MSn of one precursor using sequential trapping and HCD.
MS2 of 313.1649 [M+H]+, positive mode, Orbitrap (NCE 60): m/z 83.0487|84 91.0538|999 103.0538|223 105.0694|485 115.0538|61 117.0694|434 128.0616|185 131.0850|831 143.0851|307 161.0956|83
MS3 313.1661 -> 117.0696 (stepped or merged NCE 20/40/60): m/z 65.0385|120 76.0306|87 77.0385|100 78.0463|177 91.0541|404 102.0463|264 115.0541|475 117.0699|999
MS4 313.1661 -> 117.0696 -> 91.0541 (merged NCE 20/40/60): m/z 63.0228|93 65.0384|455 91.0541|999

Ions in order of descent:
C17H21N4O2+ -(C8H12N4O2)-> C9H9+ -(C2H2)-> C7H7+
Write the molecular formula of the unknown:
C17H20N4O2
Inferred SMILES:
C(=O)(N1CC(n2nccn2)C1)C1(c2ccccc2)CCOCC1
